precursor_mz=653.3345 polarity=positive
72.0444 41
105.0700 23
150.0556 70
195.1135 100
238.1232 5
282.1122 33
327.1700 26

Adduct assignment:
[2M+H]+
Write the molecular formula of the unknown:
C19H22N2O3
What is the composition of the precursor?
C38H45N4O6+
Write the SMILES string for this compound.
COc1cc(C(=O)N(C)C)ccc1NC(=O)Cc1ccccc1C
MS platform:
Bruker timsTOF Pro 2
Energy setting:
60 eV
Collision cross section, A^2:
251.5
